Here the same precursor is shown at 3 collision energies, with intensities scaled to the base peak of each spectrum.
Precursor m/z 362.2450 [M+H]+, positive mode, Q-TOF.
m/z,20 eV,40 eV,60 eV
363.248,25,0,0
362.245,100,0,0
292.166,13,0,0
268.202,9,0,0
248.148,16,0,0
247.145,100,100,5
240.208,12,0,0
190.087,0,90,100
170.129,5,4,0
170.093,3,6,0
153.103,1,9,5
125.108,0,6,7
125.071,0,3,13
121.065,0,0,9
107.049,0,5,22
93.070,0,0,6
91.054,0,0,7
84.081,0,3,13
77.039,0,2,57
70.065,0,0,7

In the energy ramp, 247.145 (C14H19N2O2+) starts as the base peak and 190.087 (C11H12NO2+) ends as it.
Question: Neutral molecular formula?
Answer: C20H31N3O3
Question: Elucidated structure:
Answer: CCC(C)(C)NC(=O)C(C)N1CCCN(C(=O)Oc2ccccc2)CC1
